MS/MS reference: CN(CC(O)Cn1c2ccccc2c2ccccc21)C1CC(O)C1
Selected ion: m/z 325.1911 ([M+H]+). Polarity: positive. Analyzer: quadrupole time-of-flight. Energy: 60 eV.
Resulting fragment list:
abundant [over 30%]:
152.063; 180.081 [C13H10N+]
less abundant [5 to 30%]:
151.055 [C12H7+]; 153.070; 167.074 [C12H9N+]; 204.081 [C15H10N+]; 205.088 [C15H11N+]
low abundance [up to 5%]:
191.074 [C14H9N+]
